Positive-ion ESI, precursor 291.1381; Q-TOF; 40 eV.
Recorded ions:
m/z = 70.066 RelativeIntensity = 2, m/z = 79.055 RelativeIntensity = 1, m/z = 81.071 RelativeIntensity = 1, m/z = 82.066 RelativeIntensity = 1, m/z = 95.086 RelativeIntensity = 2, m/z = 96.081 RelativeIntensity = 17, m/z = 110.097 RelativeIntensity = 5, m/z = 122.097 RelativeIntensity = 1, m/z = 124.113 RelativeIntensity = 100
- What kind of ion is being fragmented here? [M+H]+
- Ion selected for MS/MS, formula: C15H20ClN4+
- Can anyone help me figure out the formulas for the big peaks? 124.113 C8H14N+; 110.097 C7H12N+; 96.081 C6H10N+
- Name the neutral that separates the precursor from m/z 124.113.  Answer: C7H6ClN3
- So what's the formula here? C15H19ClN4
- Anyone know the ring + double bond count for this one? 8
- Structure, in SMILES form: Cc1nc(NCC23CCCN2CCC3)c(Cl)cc1C#N
